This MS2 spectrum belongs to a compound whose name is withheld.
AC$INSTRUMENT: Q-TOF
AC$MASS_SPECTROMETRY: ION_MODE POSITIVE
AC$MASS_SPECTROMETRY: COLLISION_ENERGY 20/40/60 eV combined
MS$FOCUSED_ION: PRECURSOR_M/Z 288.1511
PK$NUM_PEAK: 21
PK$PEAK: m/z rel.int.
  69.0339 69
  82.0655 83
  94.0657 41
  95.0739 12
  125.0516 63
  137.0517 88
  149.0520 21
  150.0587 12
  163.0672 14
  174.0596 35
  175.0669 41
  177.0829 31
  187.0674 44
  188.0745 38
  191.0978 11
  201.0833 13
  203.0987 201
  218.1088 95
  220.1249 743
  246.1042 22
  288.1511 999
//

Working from [M+H]+: M = 288.1511 - 1.0073 = 287.1438 Da.
Of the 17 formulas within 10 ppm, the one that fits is C16H18FN3O (+1.5 ppm, RDBE 9).
Fragment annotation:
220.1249 C12H15FN3+, loss of C4H4O
218.1088 C12H13FN3+, loss of C4H6O
203.0987 C12H12FN2+, loss of C4H7NO
188.0745 C11H9FN2+, loss of C5H10NO
187.0674 C11H8FN2+, loss of C5H11NO
175.0669 C10H8FN2+, loss of C6H11NO
137.0517 C7H6FN2+, loss of C9H13NO
82.0655 C5H8N+, loss of C11H11FN2O
69.0339 C4H5O+, loss of C12H14FN3
Assign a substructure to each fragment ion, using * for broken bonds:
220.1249 *N1CCC(c2nc3c(F)cccc3[nH]2)CC1
218.1088 *N1CCC(c2nc3c(F)cccc3[nH]2)CC1
203.0987 *CCC(CC*)c1nc2c(F)cccc2[nH]1
137.0517 *c1nc2c(F)cccc2[nH]1
Conclusion: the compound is O=C(C1CC1)N1CCC(c2nc3c(F)cccc3[nH]2)CC1, formula C16H18FN3O.
